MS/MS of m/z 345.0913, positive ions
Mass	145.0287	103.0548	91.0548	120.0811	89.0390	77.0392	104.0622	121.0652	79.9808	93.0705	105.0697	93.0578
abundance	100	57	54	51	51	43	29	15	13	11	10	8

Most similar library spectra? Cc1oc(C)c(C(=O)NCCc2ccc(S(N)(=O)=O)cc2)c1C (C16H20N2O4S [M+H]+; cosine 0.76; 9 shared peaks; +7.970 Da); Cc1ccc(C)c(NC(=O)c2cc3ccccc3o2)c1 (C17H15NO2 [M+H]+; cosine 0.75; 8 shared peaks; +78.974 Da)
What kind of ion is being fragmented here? [M+H]+
Candidate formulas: C17H16N2O4S (+2.7 ppm), C11H19Cl2FN4O3 (+6.4 ppm), C9H15ClF2N6O4 (+8.4 ppm); 105 CHNOPSFCl formulas within 10 ppm
Identify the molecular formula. C17H16N2O4S
Any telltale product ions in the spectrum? 91.0548 = benzyl/tropylium; 77.0392 = phenyl
Elucidated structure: CC(NC(=O)c1cc2ccccc2o1)c1ccc(S(N)(=O)=O)cc1
Instrument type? Bruker timsTOF Pro 2
CE: 60 eV
CCS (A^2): 187.9
